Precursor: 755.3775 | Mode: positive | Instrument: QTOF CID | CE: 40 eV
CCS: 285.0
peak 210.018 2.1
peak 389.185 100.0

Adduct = [2M+Na]+
Neutral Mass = 366.1943
Formula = C22H26N2O3
Precursor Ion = C44H52N4NaO6+
Groups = amide; pyridine; pyrrolidine; furan
Smiles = O=C(c1ccc(-c2ccco2)[nH]c1=O)N1CCCC1CC1CC2CCC1C2
